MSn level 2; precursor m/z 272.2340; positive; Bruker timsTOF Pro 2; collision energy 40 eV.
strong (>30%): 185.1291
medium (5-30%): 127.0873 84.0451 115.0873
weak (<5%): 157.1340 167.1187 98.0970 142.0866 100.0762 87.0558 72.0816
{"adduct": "[M+H]+", "neutral_mass": "271.2260", "precursor_ion": "C14H30N3O2+", "fragments": "185.1291 C9H17N2O2+; 127.0873 C6H11N2O+; 84.0451 C4H6NO+", "diagnostic_ions": "100.0762 = methylene-morpholinium", "formula": "C14H29N3O2", "smiles": "CCN(CCNC(=O)N1CC(C)OC(C)C1)C(C)C", "name": "N-{2-[ethyl(propan-2-yl)amino]ethyl}-2,6-dimethylmorpholine-4-carboxamide"}
